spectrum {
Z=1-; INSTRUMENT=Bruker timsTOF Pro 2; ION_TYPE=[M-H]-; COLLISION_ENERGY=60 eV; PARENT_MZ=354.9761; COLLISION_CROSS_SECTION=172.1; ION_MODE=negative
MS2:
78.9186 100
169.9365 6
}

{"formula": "C13H13BrN2O3S", "fragments": "169.9365 C6H3BrO-, 78.9186 Br-", "groups": "methoxy, sulfonamide, benzene ring, pyridine, aryl bromide", "smiles": "COc1cc(S(=O)(=O)NCc2cccnc2)ccc1Br"}
